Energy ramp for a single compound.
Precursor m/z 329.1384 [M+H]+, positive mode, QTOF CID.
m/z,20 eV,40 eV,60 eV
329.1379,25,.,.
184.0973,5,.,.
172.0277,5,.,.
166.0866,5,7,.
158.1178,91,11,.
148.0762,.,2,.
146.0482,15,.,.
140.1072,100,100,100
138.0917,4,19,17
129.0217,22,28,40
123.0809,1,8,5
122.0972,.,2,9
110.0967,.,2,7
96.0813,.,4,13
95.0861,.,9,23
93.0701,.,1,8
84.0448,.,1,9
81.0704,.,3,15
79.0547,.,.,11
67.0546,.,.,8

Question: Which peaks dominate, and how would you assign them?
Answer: 158.1178 C8H16NO2+, 146.0482 C5H9ClN3+, 140.1072 C8H14NO+, 138.0917 C8H12NO+, 129.0217 C5H6ClN2+, 96.0813 C6H10N+, 95.0861 C7H11+, 81.0704 C6H9+
Question: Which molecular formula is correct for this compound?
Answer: C14H21ClN4O3
Question: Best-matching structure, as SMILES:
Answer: Cn1cc(Cl)c(CNC(=O)N2CCCCC2CCC(=O)O)n1
